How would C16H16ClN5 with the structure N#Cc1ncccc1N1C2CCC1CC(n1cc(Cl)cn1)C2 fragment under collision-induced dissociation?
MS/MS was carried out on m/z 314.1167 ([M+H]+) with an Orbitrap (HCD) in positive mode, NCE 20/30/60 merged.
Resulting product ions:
strong (>30%): 314.1168 [C16H17ClN5+] 212.1183 [C13H14N3+] 67.0542 [C5H7+]
medium (5-30%): 146.0715 [C8H8N3+] 132.0558 [C7H6N3+] 93.0698 [C7H9+]
weak (<5%): 196.0876 [C12H10N3+] 170.0717 [C10H8N3+] 120.0558 [C6H6N3+] 105.0448 [C6H5N2+] 91.0543 [C7H7+] 65.0385 [C5H5+]
